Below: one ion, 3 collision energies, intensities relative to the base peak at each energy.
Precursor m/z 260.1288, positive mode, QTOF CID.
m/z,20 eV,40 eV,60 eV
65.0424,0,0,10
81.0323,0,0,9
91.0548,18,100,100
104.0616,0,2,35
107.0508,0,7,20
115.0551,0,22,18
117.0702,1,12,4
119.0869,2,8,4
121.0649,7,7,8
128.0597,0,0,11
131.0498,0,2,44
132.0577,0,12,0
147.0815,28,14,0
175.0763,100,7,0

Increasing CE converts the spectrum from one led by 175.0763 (C11H11O2+) to one led by 91.0548 (C7H7+).
Question: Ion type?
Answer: [M+H-H2O]+
Question: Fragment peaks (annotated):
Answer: 175.0763 C11H11O2+; 147.0815 C10H11O+; 132.0577 C9H8O+; 131.0498 C9H7O+; 117.0702 C9H9+; 115.0551 C9H7+; 107.0508 C7H7O+; 104.0616 C8H8+
Question: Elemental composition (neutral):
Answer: C15H19NO4
Question: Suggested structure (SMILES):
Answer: COc1ccccc1CC(CNC(=O)C1CC1)C(=O)O
Question: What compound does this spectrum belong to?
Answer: 3-(cyclopropylformamido)-2-[(2-methoxyphenyl)methyl]propanoic acid
